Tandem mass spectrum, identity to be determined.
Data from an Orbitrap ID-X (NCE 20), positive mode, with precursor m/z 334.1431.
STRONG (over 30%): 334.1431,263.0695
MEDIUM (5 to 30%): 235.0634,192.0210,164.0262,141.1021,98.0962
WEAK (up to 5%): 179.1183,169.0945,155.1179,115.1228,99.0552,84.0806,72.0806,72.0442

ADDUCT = [M+H]+
NEUTRAL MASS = 333.1356
PRECURSOR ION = C16H21ClN5O+
FRAGMENTS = 263.0695 C12H12ClN4O+; 141.1021 C7H13N2O+; 98.0962 C6H12N+; 72.0806 C4H10N+; 72.0442 C3H6NO+
NEUTRAL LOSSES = C4H9N (pyrrolidine) to 263.0695
FORMULA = C16H20ClN5O
RDBE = 9
GROUPS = amide; tertiary amine; benzene ring; pyrrolidine; aryl chloride
SMILES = Cc1c(C(=O)NCCN2CCCC2)nnn1-c1cccc(Cl)c1
